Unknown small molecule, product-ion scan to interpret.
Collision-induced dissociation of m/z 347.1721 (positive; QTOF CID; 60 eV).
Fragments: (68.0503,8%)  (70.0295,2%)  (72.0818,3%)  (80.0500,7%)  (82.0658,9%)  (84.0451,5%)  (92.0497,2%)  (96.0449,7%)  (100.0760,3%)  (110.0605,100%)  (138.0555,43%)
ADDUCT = [M+H]+
PRECURSOR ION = C17H23N4O4+
DIAGNOSTIC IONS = 100.0760 = methylene-morpholinium
FORMULA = C17H22N4O4
GROUPS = amide, morpholine
SMILES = c1(C2CC2)noc(C2CN(C(=O)CCc3cc(C)on3)CC(C)O2)n1
